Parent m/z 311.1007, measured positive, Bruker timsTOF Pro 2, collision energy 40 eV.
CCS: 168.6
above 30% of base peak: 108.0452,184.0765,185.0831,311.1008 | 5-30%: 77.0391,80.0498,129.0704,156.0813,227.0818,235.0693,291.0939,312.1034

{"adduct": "[M+H]+", "neutral_mass": "310.0929", "formula": "C15H13F3N2O2", "rdbe": "9", "smiles": "O=C(CC(F)(F)F)NCc1ccc(Oc2ccccc2)nc1", "name": "3,3,3-trifluoro-N-[(6-phenoxypyridin-3-yl)methyl]propanamide"}
